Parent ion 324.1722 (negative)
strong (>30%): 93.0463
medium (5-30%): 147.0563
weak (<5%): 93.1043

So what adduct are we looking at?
[M-H]-
Formula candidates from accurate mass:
C19H23N3O2 (+1.4 ppm), C16H27ClF3N (+3.3 ppm), C11H27N5O4S (+3.4 ppm); 27 CHNOPSFCl formulas within 10 ppm
Provide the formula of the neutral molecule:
C19H23N3O2
Precursor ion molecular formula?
C19H22N3O2-
Which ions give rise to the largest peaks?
147.0563 C8H7N2O-, 93.0463 C5H5N2-
Structure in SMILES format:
Cc1ccc(C(C)(C)C(=O)NCCC(=O)Nc2ccncc2)cc1
Instrument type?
Bruker timsTOF Pro 2
Energy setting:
40 eV
CCS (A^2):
179.8
